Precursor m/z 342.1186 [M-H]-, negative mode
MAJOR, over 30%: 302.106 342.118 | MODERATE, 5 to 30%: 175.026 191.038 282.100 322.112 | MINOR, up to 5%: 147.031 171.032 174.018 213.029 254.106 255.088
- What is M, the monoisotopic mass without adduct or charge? 343.1256
- Which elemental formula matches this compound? C14H16F3N5O2
- Assign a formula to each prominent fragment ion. 322.112 C14H14F2N5O2-; 302.106 C14H13FN5O2-; 282.100 C14H12N5O2-; 175.026 C7H3N4O2-
- Name: N-cyclopentyl-2-{4-oxo-1H,2H,4H-pyrazolo[3,4-d]pyrimidin-1-yl}-N-(2,2,2-trifluoroethyl)acetamide
- Candidate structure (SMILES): c1nc2n(CC(=O)N(CC(F)(F)F)C3CCCC3)[nH]cc-2c(=O)n1
- MS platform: Bruker timsTOF Pro 2
- Collision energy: 20 eV
- CCS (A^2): 170.8
